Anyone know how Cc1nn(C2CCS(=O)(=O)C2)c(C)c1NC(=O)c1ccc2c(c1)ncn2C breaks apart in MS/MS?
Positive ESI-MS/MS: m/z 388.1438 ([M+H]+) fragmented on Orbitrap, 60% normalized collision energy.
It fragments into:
[{270.1347, 6} = C14H16N5O+, {159.0549, 100}, {149.0706, 5} = C8H9N2O+, {133.0757, 17} = C8H9N2+, {131.0601, 2} = C8H7N2+, {119.0158, 13} = C4H7O2S+]
